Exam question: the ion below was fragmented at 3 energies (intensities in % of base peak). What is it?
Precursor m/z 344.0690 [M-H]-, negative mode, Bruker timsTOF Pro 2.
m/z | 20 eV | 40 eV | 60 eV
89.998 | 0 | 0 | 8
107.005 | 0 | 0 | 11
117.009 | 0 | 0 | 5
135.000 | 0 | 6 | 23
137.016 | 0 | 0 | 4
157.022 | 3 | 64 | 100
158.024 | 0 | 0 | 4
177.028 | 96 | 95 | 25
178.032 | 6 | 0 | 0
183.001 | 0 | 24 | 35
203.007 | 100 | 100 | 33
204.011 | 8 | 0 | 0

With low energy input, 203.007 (C7H2F3N2O2-) is the prominent product ion; with high energy input, 157.022 (C6H3F2N2O-) is.
What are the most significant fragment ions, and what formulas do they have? 203.007 C7H2F3N2O2-; 183.001 C7HF2N2O2-; 177.028 C6H4F3N2O-; 157.022 C6H3F2N2O-. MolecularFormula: C14H14F3N3O2S. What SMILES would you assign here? CC(Cc1ccsc1)NC(=O)Nc1cc(C(F)(F)F)c[nH]c1=O. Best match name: 1-[2-oxo-5-(trifluoromethyl)-1,2-dihydropyridin-3-yl]-3-[1-(thiophen-3-yl)propan-2-yl]urea.
